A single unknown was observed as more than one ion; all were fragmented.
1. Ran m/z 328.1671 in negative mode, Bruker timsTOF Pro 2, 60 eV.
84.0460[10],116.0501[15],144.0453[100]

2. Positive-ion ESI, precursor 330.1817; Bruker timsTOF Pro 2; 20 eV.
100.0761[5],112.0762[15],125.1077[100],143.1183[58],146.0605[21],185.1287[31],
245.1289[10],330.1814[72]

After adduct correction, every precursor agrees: 329.1744 from 328.1671 as [M-H]-; 329.1744 from 330.1817 as [M+H]+.
FORMULA: C18H23N3O3
FRAGMENTS: from the [M+H]+ precursor, 185.1287 C9H17N2O2+; 146.0605 C9H8NO+; 143.1183 C7H15N2O+; 125.1077 C7H13N2+; 112.0762 C6H10NO+
SMILES: CN(CCN1CCCC1=O)C(=O)CC1CC(=O)Nc2ccccc21
NAME: N-methyl-2-(2-oxo-1,2,3,4-tetrahydroquinolin-4-yl)-N-[2-(2-oxopyrrolidin-1-yl)ethyl]acetamide
